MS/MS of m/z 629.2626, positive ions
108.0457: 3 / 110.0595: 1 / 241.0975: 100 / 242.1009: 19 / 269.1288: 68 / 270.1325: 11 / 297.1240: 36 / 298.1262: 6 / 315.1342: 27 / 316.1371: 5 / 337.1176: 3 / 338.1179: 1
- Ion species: [2M+H]+
- Proposed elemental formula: C17H18N2O4
- Fragment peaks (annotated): 315.1342 C17H19N2O4+, 297.1240 C17H17N2O3+, 269.1288 C16H17N2O2+, 241.0975 C14H13N2O2+
- Annotation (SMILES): OC(=O)C(C)Cc1ccc(NC(=O)c2cc(C3CC3)no2)cc1
- Instrument: Bruker timsTOF Pro 2
- Energy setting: 40 eV
- Collision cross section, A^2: 245.4
